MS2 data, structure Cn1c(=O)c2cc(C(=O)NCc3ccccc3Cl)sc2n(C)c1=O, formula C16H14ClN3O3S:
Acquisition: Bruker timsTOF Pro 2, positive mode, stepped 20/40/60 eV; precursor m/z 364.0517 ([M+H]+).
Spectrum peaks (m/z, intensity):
89.039 -- 10 <C7H5+>, 99.000 -- 4, 125.016 -- 100 <C7H6Cl+>, 138.002 -- 3, 165.996 -- 5 <C7H4NO2S+>, 223.018 -- 22 <C9H7N2O3S+>, 364.052 -- 28 <C16H15ClN3O3S+>
Ion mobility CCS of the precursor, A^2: 183.8
